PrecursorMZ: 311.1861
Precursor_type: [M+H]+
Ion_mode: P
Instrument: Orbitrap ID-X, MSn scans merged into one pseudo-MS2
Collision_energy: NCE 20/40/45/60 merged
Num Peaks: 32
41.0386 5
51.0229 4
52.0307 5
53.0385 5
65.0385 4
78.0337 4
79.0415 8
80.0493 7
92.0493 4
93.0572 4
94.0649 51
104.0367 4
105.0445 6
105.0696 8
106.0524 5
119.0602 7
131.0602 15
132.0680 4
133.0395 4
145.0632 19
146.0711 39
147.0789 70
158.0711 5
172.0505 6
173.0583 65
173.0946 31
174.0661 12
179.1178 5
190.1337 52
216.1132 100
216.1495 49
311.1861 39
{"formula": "C18H22N4O", "smiles": "CC(C)Cc1nc2ccc(NC(=O)C(C)n3cccc3)cc2[nH]1"}
